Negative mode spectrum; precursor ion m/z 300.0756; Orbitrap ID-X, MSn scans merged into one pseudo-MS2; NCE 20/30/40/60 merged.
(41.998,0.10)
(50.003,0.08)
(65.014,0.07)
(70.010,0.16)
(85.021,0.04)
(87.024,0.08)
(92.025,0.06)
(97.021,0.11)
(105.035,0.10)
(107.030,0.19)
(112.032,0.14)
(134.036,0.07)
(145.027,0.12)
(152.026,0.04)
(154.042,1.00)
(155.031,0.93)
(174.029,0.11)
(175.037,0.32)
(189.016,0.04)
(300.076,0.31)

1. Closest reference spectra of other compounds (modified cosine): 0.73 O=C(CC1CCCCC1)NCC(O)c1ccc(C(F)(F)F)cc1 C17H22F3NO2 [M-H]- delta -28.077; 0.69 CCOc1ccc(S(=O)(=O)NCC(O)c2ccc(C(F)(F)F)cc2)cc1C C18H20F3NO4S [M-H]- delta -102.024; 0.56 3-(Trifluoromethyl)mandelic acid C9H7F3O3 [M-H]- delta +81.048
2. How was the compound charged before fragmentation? [M-H]-
3. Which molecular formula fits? C13H11F4N3O
4. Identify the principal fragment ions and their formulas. 175.037 C8H6F3O-; 155.031 C8H5F2O-; 154.042 C6H5FN3O-; 112.032 C4H3FN3-; 107.030 C7H4F-
5. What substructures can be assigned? alcohol; benzene ring; pyrimidine; trifluoromethyl; aryl fluoride
6. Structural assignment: OC(CNc1ncc(F)cn1)c1ccc(C(F)(F)F)cc1
7. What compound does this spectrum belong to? 2-[(5-fluoropyrimidin-2-yl)amino]-1-[4-(trifluoromethyl)phenyl]ethan-1-ol
